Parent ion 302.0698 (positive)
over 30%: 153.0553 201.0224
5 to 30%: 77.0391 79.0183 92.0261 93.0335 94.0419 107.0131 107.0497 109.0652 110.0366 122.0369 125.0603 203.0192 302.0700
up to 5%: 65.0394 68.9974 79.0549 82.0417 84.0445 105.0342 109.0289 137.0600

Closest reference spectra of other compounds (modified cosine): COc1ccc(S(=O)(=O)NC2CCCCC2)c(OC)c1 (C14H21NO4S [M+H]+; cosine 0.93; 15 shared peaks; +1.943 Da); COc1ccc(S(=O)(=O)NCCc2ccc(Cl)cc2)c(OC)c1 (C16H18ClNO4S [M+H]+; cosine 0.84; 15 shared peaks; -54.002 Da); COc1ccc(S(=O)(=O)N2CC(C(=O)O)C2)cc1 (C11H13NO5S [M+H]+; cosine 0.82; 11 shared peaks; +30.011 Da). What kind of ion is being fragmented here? [M+H]+. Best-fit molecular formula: C12H15NO6S. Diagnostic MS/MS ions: 77.0391 = phenyl. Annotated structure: COc1ccc(S(=O)(=O)N2CC(C(=O)O)C2)c(OC)c1. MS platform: Bruker timsTOF Pro 2. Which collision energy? 20/40/60 eV combined. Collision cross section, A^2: 161.5.
